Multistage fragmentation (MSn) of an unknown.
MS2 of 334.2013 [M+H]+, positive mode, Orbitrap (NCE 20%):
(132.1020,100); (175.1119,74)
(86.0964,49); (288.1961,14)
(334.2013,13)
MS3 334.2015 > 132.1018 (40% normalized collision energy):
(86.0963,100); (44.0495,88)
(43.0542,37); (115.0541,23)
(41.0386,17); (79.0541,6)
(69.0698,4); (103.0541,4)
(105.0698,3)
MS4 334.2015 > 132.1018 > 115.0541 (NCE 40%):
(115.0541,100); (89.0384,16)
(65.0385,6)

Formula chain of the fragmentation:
C19H28NO4+ -(C13H14O2)-> C6H14NO2+
formula: C19H27NO4
smiles: CC(C)CC(NC(=O)Cc1ccc2c(c1)CCC(C)(C)O2)C(=O)O
